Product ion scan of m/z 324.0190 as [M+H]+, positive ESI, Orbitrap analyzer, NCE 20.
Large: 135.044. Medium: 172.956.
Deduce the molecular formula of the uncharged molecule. C15H11Cl2NO3. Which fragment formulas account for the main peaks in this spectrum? 172.956 C7H3Cl2O+, 135.044 C8H7O2+. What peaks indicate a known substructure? 135.044 = methylenedioxybenzyl or methoxybenzoyl. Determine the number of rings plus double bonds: 10. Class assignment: Benzoic acids and derivatives. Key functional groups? amide; benzene ring; aryl chloride. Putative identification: Alda-1. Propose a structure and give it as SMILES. O=C(NCc1ccc2c(c1)OCO2)c1c(Cl)cccc1Cl.
